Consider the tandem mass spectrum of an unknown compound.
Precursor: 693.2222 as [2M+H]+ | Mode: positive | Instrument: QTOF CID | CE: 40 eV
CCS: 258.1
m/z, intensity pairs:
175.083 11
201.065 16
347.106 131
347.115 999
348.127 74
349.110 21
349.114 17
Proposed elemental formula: C19H14N4O3. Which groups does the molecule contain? amide, benzene ring, pyridine. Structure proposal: Cc1cc(O)c2cc(NC(=O)c3n[nH]c(=O)c4ccccc34)ccc2n1.
